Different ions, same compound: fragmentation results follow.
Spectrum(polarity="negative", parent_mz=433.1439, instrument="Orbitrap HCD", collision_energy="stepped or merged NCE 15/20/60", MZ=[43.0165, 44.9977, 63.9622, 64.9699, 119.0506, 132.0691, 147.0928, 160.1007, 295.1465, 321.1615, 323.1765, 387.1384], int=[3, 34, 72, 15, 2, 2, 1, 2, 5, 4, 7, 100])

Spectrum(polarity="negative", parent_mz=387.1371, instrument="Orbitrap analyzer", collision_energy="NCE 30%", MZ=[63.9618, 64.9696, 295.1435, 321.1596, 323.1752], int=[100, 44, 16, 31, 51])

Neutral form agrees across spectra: 388.1457 from 433.1439 as [M+HCOO]-, 388.1444 from 387.1371 as [M-H]-.
Which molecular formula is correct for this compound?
C20H24N2O4S
Fragment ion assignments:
from the [M-H]- precursor, 323.1752 C20H23N2O2-; 321.1596 C20H21N2O2-; 295.1435 C18H19N2O2-; 64.9696 HO2S-; 63.9618 O2S-
Top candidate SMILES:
COc1ccc(CCC(=O)Nc2ccc(N3CCCCS3(=O)=O)cc2)cc1
